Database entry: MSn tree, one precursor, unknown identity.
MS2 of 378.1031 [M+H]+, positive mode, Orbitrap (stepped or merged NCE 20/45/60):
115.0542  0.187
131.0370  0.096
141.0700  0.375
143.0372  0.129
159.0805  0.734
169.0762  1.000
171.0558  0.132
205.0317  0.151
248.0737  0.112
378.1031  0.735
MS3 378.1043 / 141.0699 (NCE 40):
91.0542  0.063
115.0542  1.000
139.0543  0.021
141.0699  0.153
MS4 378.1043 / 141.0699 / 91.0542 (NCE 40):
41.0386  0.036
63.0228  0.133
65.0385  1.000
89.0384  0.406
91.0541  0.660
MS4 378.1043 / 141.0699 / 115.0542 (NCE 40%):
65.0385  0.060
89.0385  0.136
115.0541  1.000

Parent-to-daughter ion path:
C18H21ClN3O2S+, minus C7H12ClN3O2S gives C11H9+, minus C4H2 gives C7H7+
C18H21ClN3O2S+, minus C7H12ClN3O2S gives C11H9+, minus C2H2 gives C9H7+
Question: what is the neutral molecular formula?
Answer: C18H20ClN3O2S
Question: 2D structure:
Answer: Cc1ccc2cc(S(=O)(=O)NCCn3nc(C)c(Cl)c3C)ccc2c1
Question: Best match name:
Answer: N-[2-(4-chloro-3,5-dimethyl-1H-pyrazol-1-yl)ethyl]-6-methyl-2-naphthalenesulfonamide
